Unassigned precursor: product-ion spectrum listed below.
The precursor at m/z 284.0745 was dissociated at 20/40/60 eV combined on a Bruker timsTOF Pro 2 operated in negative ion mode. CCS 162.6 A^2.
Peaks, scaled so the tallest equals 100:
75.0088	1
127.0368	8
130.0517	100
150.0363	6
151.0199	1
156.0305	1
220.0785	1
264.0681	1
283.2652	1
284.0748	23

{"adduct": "[M-H]-", "formula": "C13H13F2NO4", "smiles": "O=C(Cc1c(F)cccc1F)NC1CCOC1C(=O)O"}
